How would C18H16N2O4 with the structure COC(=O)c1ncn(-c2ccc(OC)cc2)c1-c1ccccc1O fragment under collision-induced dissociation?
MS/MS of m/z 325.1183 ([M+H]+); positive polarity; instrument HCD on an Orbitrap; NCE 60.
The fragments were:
'293.0923': 13 C17H13N2O3+; '278.0688': 22 C16H10N2O3+; '250.0736': 100 C15H10N2O2+; '249.0659': 30 C15H9N2O2+; '234.0790': 4 C15H10N2O+; '218.0841': 2 C15H10N2+; '207.0682': 2; '206.0839': 11 C14H10N2+; '205.0762': 3 C14H9N2+; '150.0548': 3; '134.0599': 3; '132.0443': 18; '116.0493': 5; '104.0494': 3; '89.0384': 12 C7H5+
